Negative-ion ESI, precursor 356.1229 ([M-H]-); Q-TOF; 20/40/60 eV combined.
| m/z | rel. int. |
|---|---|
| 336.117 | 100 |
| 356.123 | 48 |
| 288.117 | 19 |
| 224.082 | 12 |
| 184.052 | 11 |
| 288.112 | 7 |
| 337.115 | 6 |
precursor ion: C16H17F3N3O3-
neutral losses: FH (hydrogen fluoride) to 336.117
formula: C16H18F3N3O3
rdbe: 8
smiles: C(n1c(=O)[nH]c2cc(C(=O)N(CCO)CC3CC3)ccc21)C(F)(F)F
